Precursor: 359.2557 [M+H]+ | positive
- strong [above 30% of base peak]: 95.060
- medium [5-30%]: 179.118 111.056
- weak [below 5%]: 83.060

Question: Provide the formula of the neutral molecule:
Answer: C19H30N6O
Question: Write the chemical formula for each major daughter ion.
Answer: 179.118 C10H15N2O+, 111.056 C5H7N2O+, 95.060 C5H7N2+, 83.060 C4H7N2+
Question: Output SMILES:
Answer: Cn1cc(CN2CCN(CC3CCCOC3c3nccn3C)CC2)cn1
Question: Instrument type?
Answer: Bruker timsTOF Pro 2
Question: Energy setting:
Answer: 60 eV
Question: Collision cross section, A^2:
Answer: 189.5
